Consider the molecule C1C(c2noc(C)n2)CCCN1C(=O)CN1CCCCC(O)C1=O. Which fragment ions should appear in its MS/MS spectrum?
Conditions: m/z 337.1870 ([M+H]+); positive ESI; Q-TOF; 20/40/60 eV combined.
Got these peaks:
70.0650:7 85.0649:11 114.0917:60 126.1025:7 142.0867:50 168.1135:41 170.0817:100 337.1862:3
Ion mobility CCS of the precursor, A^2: 176.5
